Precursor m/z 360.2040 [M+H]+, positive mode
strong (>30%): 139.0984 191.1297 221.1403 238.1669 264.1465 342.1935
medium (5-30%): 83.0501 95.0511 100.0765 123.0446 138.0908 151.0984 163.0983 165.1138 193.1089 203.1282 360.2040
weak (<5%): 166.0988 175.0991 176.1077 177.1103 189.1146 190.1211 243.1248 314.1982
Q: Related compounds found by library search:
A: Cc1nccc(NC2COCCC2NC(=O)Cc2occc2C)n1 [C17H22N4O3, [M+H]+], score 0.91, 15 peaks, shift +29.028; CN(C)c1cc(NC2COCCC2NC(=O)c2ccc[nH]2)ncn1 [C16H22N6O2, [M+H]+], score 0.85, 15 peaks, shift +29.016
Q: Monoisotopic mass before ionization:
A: 359.1957
Q: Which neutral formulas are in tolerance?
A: C17H33Cl2F2N (+2.5 ppm), C18H25N5O3 (+2.7 ppm), C13H31F2N5S2 (-6.0 ppm), C15H29N5O3S (-6.6 ppm), C11H30FN7OS2 (+8.3 ppm); 40 CHNOPSFCl formulas within 10 ppm
Q: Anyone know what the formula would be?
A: C18H25N5O3
Q: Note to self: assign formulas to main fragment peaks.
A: 342.1935 C18H24N5O2+, 264.1465 C12H18N5O2+, 238.1669 C11H20N5O+, 221.1403 C11H17N4O+, 191.1297 C10H15N4+, 139.0984 C6H11N4+, 95.0511 C6H7O+, 83.0501 C5H7O+
Q: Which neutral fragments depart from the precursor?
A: H2O (water) to 342.1935
Q: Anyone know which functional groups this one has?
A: amide, furan, pyrimidine
Q: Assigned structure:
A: Cc1ccoc1CC(=O)NC1CCOCC1Nc1cc(N(C)C)ncn1
Q: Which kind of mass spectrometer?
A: Bruker timsTOF Pro 2
Q: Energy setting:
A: 40 eV
Q: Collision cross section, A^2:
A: 184.9
